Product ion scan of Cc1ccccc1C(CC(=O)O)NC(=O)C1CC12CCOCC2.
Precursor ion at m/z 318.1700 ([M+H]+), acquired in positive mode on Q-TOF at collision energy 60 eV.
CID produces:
strong (>30%): 77.0385 91.0544 93.0700
medium (5-30%): 79.0541 115.0544 117.0703 120.0816 121.0650
CCS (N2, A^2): 176.3
